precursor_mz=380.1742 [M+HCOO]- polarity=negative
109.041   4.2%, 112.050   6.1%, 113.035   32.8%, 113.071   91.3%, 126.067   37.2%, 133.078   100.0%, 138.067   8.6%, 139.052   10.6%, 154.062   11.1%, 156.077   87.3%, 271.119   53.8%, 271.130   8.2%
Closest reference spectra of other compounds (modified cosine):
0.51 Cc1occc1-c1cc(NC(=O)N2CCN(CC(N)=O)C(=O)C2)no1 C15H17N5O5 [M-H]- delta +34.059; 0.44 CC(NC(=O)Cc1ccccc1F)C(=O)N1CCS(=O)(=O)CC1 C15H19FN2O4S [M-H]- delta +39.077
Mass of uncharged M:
335.1758
Possible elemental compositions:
C16H22FN5O2 (+0.7 ppm), C11H25F4N5S (-2.0 ppm), C13H23F2N5O3 (-2.7 ppm), C15H27ClFN3O2 (-4.7 ppm), C16H27F2NO2S (+8.8 ppm); 25 CHNOPSFCl formulas within 10 ppm
Neutral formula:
C16H22FN5O2
Annotated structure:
c1cccc2c(CCNC(=O)NC(C)C(=O)NCCF)nn(C)c12
Which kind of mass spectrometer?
Bruker timsTOF Pro 2
Which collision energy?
40 eV
Collision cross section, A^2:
190.3
